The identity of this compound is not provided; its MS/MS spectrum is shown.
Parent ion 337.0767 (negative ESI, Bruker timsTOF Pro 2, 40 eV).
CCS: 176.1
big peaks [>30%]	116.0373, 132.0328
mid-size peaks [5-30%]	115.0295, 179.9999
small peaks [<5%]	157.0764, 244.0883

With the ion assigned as [M-H]-, the free molecule has mass 337.0767 + 1.0073 = 338.0840.
At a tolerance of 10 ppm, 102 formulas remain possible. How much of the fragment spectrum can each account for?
C11H13F3N4O5 +0.5 ppm, 100%
C17H14N4O2S +0.7 ppm, 100%
C14H12F2N4O4 +3.9 ppm, 100%
Explained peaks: C17H14N4O2S ties C11H13F3N4O5. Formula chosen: C17H14N4O2S (+0.7 ppm, RDBE 13).
Product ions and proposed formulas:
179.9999 C7H4N2O2S-, loss of C10H9N2
116.0373 C7H4N2-, loss of C10H9N2O2S
115.0295 C7H3N2-, loss of C10H10N2O2S
The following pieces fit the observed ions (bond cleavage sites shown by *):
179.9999 *S(=O)(=O)c1c[nH]c2ncccc12
116.0373 *c1c[nH]c2ncccc12
115.0295 *c1c[nH]c2ncccc12
The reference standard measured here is N-methyl-N-(quinolin-2-yl)-1H-pyrrolo[2,3-b]pyridine-3-sulfonamide, C17H14N4O2S, CN(c1ccc2ccccc2n1)S(=O)(=O)c1c[nH]c2ncccc12.
